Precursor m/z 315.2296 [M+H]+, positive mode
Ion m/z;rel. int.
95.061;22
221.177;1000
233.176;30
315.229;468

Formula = C17H26N6
Groups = tertiary amine; piperidine; pyrazole
Smiles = Cc1n[nH]cc1CN1CCCC(c2nnc3n2CCCCC3)C1
Instrument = Bruker timsTOF Pro 2
Collision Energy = 20 eV
Ccs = 178.4
